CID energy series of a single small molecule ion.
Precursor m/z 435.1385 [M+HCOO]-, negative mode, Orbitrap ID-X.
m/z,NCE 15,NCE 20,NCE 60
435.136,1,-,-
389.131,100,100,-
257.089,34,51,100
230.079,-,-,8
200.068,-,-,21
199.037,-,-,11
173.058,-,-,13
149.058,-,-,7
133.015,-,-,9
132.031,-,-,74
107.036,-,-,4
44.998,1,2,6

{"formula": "C15H18N8O5", "smiles": "O1C(CO)C(O)C(O)C1n1cnc2c(N)nc(-n3cc(C(=O)NC)cn3)nc21", "name": "Regadenoson"}
